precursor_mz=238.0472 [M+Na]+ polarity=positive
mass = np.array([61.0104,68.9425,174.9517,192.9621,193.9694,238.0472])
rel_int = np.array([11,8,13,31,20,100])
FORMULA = C12H9NO3
INSTRUMENT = Orbitrap ID-X
COLLISION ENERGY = NCE 20/30/60 merged
